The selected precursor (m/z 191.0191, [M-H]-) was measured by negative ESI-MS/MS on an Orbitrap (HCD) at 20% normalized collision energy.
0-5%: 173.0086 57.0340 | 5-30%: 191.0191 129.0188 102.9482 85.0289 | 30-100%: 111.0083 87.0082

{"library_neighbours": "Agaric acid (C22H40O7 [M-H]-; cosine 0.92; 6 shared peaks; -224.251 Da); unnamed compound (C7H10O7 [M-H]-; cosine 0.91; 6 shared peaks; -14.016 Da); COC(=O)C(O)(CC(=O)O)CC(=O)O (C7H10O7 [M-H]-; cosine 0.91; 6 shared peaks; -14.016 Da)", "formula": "C6H8O7", "fragments": "129.0188 C5H5O4-; 111.0083 C5H3O3-; 87.0082 C3H3O3-; 85.0289 C4H5O2-; 57.0340 C3H5O-", "class": "Tricarboxylic acids and derivatives", "smiles": "O=C(O)CC(O)(CC(=O)O)C(=O)O", "name": "citric acid", "reported_from": "Caenorhabditis elegans, Aronia melanocarpa, Vaccinium macrocarpon and others"}
